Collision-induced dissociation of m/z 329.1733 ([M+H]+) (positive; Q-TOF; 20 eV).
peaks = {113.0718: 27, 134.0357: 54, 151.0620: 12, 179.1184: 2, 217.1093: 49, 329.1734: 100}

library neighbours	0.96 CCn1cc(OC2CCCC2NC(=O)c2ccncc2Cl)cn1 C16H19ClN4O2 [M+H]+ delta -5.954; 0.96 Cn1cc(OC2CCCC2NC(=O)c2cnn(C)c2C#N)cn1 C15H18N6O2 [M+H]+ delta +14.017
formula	C16H20N6O2
smiles	C1CCC(Oc2cnn(CC)c2)C1NC(=O)c1cnn(C)c1C#N
name	5-cyano-N-[(1S,2R)-2-[(1-ethyl-1H-pyrazol-4-yl)oxy]cyclopentyl]-1-methyl-1H-pyrazole-4-carboxamide
